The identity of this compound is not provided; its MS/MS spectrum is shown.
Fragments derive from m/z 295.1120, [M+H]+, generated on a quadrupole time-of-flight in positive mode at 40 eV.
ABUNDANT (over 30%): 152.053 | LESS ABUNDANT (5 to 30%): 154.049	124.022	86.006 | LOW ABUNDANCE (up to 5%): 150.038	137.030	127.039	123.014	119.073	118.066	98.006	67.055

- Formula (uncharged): C14H18N2O3S
- Output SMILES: COC(=O)C1CC1C(=O)NC1(c2nccs2)CCCC1
